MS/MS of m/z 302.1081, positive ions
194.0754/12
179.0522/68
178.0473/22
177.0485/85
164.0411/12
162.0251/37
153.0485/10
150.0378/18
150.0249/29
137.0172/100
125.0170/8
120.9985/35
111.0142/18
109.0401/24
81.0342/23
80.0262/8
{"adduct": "[M+H]+", "candidate_formulas": "C9H19NO10 (-0.2 ppm), C12H20N3O2PS (-1.9 ppm), C14H15N5OS (+3.6 ppm), C10H15N5O6 (-4.7 ppm), C11H25ClNO2PS (-7.9 ppm); 38 CHNOPSFCl formulas within 10 ppm", "formula": "C14H15N5OS", "fragments": "177.0485 C9H9N2S+, 162.0251 C8H6N2S+, 150.0249 C7H6N2S+", "groups": "thiophene; pyrimidine", "smiles": "n1c(C)nc(NCc2ccc(=O)[nH]n2)c2cc(CC)sc12", "instrument": "Bruker timsTOF Pro 2", "collision_energy": "60 eV"}
